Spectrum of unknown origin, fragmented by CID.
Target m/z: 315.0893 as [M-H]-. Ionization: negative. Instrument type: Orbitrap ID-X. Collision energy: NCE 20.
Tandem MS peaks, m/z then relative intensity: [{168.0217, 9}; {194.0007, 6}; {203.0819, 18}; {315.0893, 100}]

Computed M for [M-H]-: 315.0893 + 1.0073 = 316.0966
Q: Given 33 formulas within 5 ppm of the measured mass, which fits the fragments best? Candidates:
C13H15F3N4S -1.2 ppm, 100%
C12H18Cl2N6 -1.3 ppm, 100%
C15H13FN4O3 -1.9 ppm, 100%
C16H17N2O3P -3.5 ppm, 100%
C17H17ClN2O2 -4.0 ppm, 100%
Explained-intensity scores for C17H17ClN2O2 and C12H18Cl2N6 are indistinguishable; the molecular formula is C17H17ClN2O2 (-4.0 ppm, RDBE 10).
Product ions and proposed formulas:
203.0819 C11H11N2O2-, loss of C6H5Cl
194.0007 C9H5ClNO2-, loss of C8H11N
168.0217 C8H7ClNO-, loss of C9H9NO
These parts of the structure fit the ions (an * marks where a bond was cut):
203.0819 *C(=O)NCC(=O)NC(C)c1ccccc1
194.0007 *C(=O)CNC(=O)c1cccc(Cl)c1
168.0217 *CNC(=O)c1cccc(Cl)c1
Spectrum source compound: CC(NC(=O)CNC(=O)c1cccc(Cl)c1)c1ccccc1, C17H17ClN2O2.
